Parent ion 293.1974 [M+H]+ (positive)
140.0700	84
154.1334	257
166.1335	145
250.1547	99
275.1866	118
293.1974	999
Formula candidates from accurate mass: C15H24N4O2 (+0.7 ppm), C8H24N10S (-1.7 ppm), C15H32OS2 (+2.3 ppm), C12H25FN4O3 (-3.2 ppm), C10H25ClN8 (+3.6 ppm); 6 CHNOPSFCl formulas within 5 ppm
Elemental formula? C15H24N4O2
Precursor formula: C15H25N4O2+
Connectivity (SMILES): CC(C)CCn1ccc(NC(=O)C23CNCC2COC3)n1
Instrument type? Orbitrap ID-X
CE: NCE 20
